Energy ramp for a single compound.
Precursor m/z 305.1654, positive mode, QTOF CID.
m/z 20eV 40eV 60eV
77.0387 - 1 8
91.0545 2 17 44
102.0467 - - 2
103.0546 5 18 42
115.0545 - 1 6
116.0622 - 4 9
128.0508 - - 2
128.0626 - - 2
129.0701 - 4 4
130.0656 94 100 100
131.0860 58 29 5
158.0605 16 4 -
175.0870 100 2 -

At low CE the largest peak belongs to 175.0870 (C10H11N2O+); by high CE, 130.0656 (C9H8N+) is largest.
By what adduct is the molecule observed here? [M+H]+. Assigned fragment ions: 175.0870 C10H11N2O+, 158.0605 C10H8NO+, 131.0860 C10H11+, 130.0656 C9H8N+, 103.0546 C8H7+, 91.0545 C7H7+. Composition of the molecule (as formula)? C20H20N2O. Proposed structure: O=C(Cc1c[nH]c2ccccc12)NC1(c2ccccc2)CCC1.
